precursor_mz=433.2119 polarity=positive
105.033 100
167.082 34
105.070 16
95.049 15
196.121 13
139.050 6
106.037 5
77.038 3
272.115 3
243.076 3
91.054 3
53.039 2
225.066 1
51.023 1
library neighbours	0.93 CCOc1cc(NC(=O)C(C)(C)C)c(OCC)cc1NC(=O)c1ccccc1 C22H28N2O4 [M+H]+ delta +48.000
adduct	[M+H]+
candidate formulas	C26H28N2O4 (-0.7 ppm), C26H34ClFS (-1.7 ppm), C18H33Cl2F3N4 (+2.7 ppm), C17H27F3N8S (+3.4 ppm); 72 CHNOPSFCl formulas within 5 ppm
formula	C26H28N2O4
fragments	272.115 C15H16N2O3+; 196.121 C10H16N2O2+; 105.070 C8H9+; 105.033 C7H5O+; 77.038 C6H5+
smiles	CCOc1cc(NC(=O)c2ccccc2)c(OCC)cc1NC(=O)CCc1ccccc1
instrument	Orbitrap ID-X
collision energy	NCE 60%
